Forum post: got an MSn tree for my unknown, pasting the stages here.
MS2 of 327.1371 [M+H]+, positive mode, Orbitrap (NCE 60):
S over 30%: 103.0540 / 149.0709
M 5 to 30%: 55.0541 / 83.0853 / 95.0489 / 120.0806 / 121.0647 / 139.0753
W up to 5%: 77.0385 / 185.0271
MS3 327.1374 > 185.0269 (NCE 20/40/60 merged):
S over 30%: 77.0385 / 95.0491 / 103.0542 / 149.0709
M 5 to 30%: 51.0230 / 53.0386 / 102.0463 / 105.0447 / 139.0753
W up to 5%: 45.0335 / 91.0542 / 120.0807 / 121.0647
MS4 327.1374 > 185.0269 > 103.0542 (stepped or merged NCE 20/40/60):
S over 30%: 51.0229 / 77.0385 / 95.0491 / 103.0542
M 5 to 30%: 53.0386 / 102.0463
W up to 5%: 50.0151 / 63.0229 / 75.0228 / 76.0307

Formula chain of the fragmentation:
C15H23N2O4S+ -(C7H14N2O)-> C8H9O3S+ -(H2O3S)-> C8H7+
Chemical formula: C15H22N2O4S. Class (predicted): Benzenoids > Benzene and substituted derivatives > Benzenesulfonamides. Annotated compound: Hydroxyhexamide. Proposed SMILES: CC(O)c1ccc(S(=O)(=O)NC(=O)NC2CCCCC2)cc1.
